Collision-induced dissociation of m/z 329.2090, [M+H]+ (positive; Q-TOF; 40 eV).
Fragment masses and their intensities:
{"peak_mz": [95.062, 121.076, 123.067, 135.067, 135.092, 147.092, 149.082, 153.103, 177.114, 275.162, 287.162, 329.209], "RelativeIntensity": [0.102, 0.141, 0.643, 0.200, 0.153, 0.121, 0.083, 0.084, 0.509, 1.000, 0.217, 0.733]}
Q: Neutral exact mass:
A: 328.2012
Q: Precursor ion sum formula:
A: C17H25N6O+
Q: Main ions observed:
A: 275.162 C13H19N6O+, 177.114 C9H13N4+, 123.067 C5H7N4+
Q: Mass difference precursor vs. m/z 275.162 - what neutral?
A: C4H6
Q: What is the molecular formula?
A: C17H24N6O
Q: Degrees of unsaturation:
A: 9
Q: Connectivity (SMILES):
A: Cn1cc(C2CN(c3cc(NCC4CC4)ncn3)CC2CO)cn1
